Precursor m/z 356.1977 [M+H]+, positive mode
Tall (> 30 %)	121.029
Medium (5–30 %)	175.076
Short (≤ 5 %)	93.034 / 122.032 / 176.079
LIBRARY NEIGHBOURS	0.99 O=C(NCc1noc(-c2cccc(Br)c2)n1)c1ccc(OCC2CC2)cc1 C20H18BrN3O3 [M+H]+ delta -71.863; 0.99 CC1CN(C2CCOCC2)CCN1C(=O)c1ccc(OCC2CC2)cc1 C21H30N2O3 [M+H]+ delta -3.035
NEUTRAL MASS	355.1896
FORMULA	C20H25N3O3
FRAGMENTS	175.076 C11H11O2+, 121.029 C7H5O2+
SMILES	Cc1nnc(C2CCCN(C(=O)c3ccc(OC4CCC4)cc3)C2C)o1
INSTRUMENT	Bruker timsTOF Pro 2
COLLISION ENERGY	40 eV
CCS	191.7
